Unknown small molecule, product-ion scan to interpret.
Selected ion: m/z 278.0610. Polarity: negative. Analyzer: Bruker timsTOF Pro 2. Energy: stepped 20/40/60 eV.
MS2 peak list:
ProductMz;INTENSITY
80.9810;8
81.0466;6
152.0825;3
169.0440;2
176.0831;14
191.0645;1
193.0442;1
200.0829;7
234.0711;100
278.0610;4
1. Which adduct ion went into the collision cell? [M-H]-
2. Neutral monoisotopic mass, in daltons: 279.0678
3. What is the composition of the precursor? C12H12N3O3S-
4. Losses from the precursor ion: CO2 (carbon dioxide) to 234.0711
5. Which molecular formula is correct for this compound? C12H13N3O3S
6. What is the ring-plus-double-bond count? 8
7. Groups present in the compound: carboxylic acid; amide; thiophene; pyrazole
8. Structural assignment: CCn1nc(C)cc1C(=O)Nc1cc(C(=O)O)cs1
